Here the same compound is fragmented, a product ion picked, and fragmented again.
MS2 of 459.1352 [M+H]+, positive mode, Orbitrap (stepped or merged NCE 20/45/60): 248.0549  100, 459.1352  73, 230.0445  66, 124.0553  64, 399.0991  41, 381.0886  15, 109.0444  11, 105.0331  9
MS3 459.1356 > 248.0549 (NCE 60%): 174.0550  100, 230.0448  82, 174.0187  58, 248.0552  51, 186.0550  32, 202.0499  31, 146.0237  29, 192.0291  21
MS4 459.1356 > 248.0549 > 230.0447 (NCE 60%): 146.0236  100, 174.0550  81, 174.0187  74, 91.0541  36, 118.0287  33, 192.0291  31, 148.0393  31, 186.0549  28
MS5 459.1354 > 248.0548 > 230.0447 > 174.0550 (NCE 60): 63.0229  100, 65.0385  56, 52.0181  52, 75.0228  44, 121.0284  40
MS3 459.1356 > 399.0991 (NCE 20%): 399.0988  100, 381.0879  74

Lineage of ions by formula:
C26H20FN2O5+ -(C3H5F)-> C23H15N2O5+
Question: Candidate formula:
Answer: C26H19FN2O5
Question: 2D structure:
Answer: c1(C(=O)c2ccccc2)cn(CC(=O)Nc2ccc(F)cc2)c2cc3c(cc2c1=O)OCCO3
